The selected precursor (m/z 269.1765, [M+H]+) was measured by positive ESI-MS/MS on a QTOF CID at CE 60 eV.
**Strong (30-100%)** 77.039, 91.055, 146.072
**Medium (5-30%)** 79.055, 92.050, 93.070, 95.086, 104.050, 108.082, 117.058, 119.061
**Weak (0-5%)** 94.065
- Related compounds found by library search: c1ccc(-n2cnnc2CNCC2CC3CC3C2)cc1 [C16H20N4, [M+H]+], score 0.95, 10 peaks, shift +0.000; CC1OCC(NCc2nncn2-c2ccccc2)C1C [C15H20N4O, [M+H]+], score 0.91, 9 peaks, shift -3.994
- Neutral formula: C16H20N4
- Give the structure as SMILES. c1ccc(-n2cnnc2CNC2CCC23CCC3)cc1
